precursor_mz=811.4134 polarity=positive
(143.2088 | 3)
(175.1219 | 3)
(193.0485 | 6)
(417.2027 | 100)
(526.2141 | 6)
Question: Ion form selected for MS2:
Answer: [2M+Na]+
Question: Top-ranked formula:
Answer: C21H26N6O2
Question: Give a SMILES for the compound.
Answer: Cc1ccc(C)c(OC2CCN(C(=O)C(C)n3cnc4c(N)ncnc43)CC2)c1
Question: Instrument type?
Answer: Bruker timsTOF Pro 2
Question: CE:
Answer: 60 eV
Question: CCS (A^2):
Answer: 286.8
